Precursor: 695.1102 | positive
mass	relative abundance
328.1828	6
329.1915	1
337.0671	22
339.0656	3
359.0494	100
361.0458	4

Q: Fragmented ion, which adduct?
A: [2M+Na]+
Q: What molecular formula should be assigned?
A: C15H16N2O3S2
Q: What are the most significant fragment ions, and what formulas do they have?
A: 359.0494 C15H16N2NaO3S2+
Q: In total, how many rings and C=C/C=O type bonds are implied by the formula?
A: 9
Q: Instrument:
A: Bruker timsTOF Pro 2
Q: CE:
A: stepped 20/40/60 eV
Q: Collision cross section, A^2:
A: 245.7
